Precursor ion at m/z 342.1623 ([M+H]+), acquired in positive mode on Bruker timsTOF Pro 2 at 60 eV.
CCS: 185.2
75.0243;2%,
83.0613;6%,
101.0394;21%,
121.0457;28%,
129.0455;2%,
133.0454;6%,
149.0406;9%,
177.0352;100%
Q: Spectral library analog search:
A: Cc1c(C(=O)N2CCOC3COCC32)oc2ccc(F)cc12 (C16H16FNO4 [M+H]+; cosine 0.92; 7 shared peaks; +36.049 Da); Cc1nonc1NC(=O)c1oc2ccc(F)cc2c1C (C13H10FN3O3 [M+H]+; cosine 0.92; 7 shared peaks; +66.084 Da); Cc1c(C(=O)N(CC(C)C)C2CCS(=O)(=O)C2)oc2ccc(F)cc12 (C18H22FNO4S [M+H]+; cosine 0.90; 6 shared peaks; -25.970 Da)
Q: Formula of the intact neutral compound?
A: C19H20FN3O2
Q: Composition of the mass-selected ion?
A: C19H21FN3O2+
Q: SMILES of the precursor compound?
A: Cc1c(C(=O)N2CCCCC2c2ccnn2C)oc2ccc(F)cc12
Q: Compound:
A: 1-(5-fluoro-3-methyl-1-benzofuran-2-carbonyl)-2-(1-methyl-1H-pyrazol-5-yl)piperidine
